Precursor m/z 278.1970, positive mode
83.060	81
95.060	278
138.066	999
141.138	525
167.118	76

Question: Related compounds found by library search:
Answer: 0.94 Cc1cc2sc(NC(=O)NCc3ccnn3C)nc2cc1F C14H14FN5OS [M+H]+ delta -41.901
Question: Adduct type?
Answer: [M+H]+
Question: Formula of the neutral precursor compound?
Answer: C14H23N5O
Question: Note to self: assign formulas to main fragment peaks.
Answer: 167.118 C9H15N2O+, 141.138 C8H17N2+, 138.066 C6H8N3O+, 95.060 C5H7N2+, 83.060 C4H7N2+
Question: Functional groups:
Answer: tertiary amine; urea; piperidine; pyrrolidine; imidazole
Question: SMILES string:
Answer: CN1CC2CCCN(C(=O)NCc3cncn3C)C2C1
Question: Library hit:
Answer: (4aS,7aS)-6-methyl-N-[(1-methyl-1H-imidazol-5-yl)methyl]-octahydro-1H-pyrrolo[3,4-b]pyridine-1-carboxamide
Question: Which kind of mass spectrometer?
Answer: Orbitrap ID-X
Question: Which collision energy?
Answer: NCE 30%
